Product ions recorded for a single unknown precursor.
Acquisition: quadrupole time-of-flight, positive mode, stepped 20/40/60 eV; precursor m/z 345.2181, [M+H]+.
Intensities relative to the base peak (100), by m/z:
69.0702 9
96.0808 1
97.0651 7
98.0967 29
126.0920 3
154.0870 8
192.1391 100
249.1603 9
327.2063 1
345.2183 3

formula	C20H28N2O3
groups	amide; benzene ring; piperidine
smiles	O=C(NCC(=O)N1CCC(COc2ccccc2)CC1)C1CCCC1
